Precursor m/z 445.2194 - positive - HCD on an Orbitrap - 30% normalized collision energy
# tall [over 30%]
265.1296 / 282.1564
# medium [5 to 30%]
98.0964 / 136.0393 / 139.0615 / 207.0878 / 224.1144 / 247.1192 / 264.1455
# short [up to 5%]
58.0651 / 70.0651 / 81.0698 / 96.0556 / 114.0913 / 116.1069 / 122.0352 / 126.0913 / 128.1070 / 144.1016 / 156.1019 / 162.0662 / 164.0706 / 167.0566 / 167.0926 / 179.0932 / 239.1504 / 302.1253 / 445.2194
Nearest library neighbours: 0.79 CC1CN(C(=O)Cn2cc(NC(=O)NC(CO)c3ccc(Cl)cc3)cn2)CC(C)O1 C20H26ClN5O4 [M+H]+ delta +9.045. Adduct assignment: [M+H]+. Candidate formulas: C21H28N6O5 (0.0 ppm), C17H32F3N4O4P (+1.8 ppm), C23H38Cl2N2S (-2.6 ppm), C26H33FO3S (-3.0 ppm), C20H31F2N4O3P (+4.4 ppm); 72 CHNOPSFCl formulas within 5 ppm. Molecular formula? C21H28N6O5. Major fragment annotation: 282.1564 C12H20N5O3+; 265.1296 C12H17N4O3+; 98.0964 C6H12N+. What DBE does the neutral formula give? 11. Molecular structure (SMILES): CCC(NC(=O)Nc1cnn(CC(=O)N2CC(C)OC(C)C2)c1)c1cccc([N+](=O)[O-])c1.
